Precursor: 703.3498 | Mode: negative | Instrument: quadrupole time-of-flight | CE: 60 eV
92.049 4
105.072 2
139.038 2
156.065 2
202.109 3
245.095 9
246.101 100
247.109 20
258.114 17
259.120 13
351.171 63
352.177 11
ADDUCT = [2M-H]-
FORMULA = C21H24N2O3
FRAGMENTS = 351.171 C21H23N2O3-; 258.114 C15H16NO3-; 247.109 C13H15N2O3-; 92.049 C6H6N-
GROUPS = carboxylic acid; amide; benzene ring; pyridine
SMILES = Cc1ccccc1CN(Cc1ccccn1)C(=O)C1CCC(C(=O)O)C1
